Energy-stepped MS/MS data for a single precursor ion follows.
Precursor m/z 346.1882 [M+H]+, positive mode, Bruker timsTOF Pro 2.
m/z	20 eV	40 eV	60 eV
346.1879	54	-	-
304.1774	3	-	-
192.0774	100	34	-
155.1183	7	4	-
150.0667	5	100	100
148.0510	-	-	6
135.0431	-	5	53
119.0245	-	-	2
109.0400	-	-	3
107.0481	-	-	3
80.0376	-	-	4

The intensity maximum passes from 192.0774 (C9H10N3O2+) at low energy to 150.0667 (C7H8N3O+) at high energy.
FRAGMENTS: 192.0774 C9H10N3O2+, 150.0667 C7H8N3O+, 135.0431 C8H7O2+
FORMULA: C17H23N5O3
SMILES: CC(=O)N(C)c1ccc(NC(=O)N2CCCC3C(=O)N(C)CC32)cn1
